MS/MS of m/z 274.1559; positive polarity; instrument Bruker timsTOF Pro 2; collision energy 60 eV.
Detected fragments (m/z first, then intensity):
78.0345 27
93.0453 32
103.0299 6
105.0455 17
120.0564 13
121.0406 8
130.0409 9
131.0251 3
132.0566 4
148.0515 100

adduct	[M+H]+
formula	C15H19N3O2
smiles	O=c1c2ccncc2ncn1CC(O)CC1CCCC1
name	3-(3-cyclopentyl-2-hydroxypropyl)-3H,4H-pyrido[3,4-d]pyrimidin-4-one
